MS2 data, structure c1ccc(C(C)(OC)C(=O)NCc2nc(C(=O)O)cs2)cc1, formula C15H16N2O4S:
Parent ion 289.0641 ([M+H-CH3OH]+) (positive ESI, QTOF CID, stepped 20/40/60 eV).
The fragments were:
Mass	Rel. Int.	label
77.039	0.175	C6H5+
103.055	1.000	C8H7+
131.049	0.080	C9H7O+
141.012	0.024	C5H5N2OS+
141.996	0.058	C5H4NO2S+
147.068	0.021	C9H9NO+
271.054	0.077	C14H11N2O2S+
289.064	0.044	C14H13N2O3S+
CCS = 166.3
